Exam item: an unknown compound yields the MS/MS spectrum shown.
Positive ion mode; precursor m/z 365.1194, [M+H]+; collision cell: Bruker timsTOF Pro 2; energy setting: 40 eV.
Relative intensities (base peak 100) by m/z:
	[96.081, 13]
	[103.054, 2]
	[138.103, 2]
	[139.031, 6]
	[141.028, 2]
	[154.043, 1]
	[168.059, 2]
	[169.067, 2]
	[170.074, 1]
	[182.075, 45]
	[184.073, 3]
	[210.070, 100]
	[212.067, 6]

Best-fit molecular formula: C17H21ClN4OS
What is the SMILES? O=C(CSc1nnc2n1CCCCC2)NCCc1ccc(Cl)cc1
